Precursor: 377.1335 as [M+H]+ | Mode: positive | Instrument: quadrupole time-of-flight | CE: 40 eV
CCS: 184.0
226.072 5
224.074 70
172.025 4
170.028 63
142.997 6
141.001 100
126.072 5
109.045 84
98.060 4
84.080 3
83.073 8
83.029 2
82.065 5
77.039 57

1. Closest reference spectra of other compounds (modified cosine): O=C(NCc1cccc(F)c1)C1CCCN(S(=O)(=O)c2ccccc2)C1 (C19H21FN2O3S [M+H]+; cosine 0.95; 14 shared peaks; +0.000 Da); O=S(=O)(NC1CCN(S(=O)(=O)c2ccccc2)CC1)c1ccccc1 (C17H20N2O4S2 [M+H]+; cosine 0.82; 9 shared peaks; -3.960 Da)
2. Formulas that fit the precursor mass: C17H15F3N6O (+0.7 ppm), C19H21FN2O3S (+1.4 ppm), C12H25ClN2O9 (+3.6 ppm), C13H26FO9P (-9.6 ppm); 128 CHNOPSFCl formulas within 10 ppm
3. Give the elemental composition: C19H21FN2O3S
4. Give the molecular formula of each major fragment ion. 224.074 C11H14NO2S+; 141.001 C6H5O2S+; 109.045 C7H6F+
5. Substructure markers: 109.045 = fluorobenzyl, 84.080 = tetrahydropyridinium (piperidine type), 77.039 = phenyl
6. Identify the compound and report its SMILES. O=C(NCc1ccccc1F)C1CCCN(S(=O)(=O)c2ccccc2)C1
